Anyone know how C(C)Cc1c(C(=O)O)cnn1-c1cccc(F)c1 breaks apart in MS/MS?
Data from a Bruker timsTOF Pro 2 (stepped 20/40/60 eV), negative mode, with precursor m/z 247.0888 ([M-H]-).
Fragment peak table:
> 175.0680 | 100 C10H8FN2-
> 203.0987 | 56 C12H12FN2-
> 110.0411 | 40
> 174.0589 | 19
> 134.0406 | 15
> 81.0465 | 11
> 75.0244 | 4 C6H3-
> 90.0344 | 3 C6H4N-
